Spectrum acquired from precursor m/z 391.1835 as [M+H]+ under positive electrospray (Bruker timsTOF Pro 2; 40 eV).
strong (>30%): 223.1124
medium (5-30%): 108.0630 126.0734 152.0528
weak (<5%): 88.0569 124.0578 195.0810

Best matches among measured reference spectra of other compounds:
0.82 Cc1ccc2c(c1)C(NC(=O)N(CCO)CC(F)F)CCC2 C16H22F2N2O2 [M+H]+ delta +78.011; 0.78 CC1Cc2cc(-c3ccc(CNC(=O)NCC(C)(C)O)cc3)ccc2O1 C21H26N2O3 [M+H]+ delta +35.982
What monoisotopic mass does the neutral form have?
390.1755
Give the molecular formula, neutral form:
C21H24F2N2O3
For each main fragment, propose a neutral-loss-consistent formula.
152.0528 C5H8F2NO2+; 126.0734 C4H10F2NO+; 108.0630 C4H8F2N+
Rings/DBs:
10
Assigned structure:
O=C(NCc1ccc(-c2ccc3c(c2)CC(C)O3)cc1)N(CCO)CC(F)F
